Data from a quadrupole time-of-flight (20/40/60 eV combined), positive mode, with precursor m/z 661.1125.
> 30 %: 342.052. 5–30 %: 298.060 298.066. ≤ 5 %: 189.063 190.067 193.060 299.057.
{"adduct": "[2M+Na]+", "formula": "C14H13N3O4S", "name": "3-[(3,4-dimethoxypyridin-2-yl)methyl]-5-(thiophen-2-yl)-2,3-dihydro-1,3,4-oxadiazol-2-one", "smiles": "O(C)c1c(OC)ccnc1Cn1nc(-c2cccs2)oc1=O"}
